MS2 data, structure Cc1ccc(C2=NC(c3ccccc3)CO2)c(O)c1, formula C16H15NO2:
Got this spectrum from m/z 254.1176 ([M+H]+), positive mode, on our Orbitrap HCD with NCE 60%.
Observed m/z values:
mz <- c(77.0387, 79.0543, 95.0493, 103.0544, 107.0494, 120.0811, 135.0445)
RelativeIntensity <- c(4, 13, 8, 13, 15, 13, 100)
assignment <- c("C6H5+", "C6H7+", "C6H7O+", "C8H7+", "C7H7O+", "C8H10N+", "C8H7O2+")
